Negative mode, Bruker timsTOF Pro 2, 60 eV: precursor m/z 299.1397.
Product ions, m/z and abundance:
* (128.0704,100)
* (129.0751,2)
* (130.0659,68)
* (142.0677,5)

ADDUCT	[M-H]-
NEUTRAL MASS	300.1474
FORMULA	C17H20N2O3
SMILES	C(=O)(Cn1cc(C)c2ccccc21)N1CCCC(C(=O)O)C1
